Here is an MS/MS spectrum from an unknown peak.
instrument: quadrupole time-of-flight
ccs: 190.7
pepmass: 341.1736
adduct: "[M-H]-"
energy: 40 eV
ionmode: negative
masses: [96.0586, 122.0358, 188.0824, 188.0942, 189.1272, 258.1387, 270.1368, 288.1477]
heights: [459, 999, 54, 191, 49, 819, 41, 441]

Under [M-H]-, neutral M equals 341.1736 + 1.0073 = 342.1809 Da.
10 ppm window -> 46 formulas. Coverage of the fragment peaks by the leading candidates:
C17H22N6O2 +1.3 ppm, 100%
C14H23FN6O3 -2.0 ppm, 100%
C12H23ClN10 +3.8 ppm, 100%
C15H21F3N6 +8.5 ppm, 100%
No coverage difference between C17H22N6O2 and C12H23ClN10 was observed; formula = C17H22N6O2 (+1.3 ppm, RDBE 10).
Explained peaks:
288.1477 C14H18N5O2-, loss of C3H3N
270.1368 C14H16N5O-, loss of C3H5NO
188.0824 C10H10N3O-, loss of C7H11N3O
122.0358 C5H4N3O-, loss of C12H17N3O
96.0586 C4H6N3-, loss of C13H15N3O2
Hit: (2R,3R)-N-[1-(2-cyanoethyl)-5-methyl-1H-pyrazol-3-yl]-2-(1-methyl-1H-pyrazol-5-yl)oxane-3-carboxamide, C17H22N6O2, Cc1cc(NC(=O)C2CCCOC2c2ccnn2C)nn1CCC#N
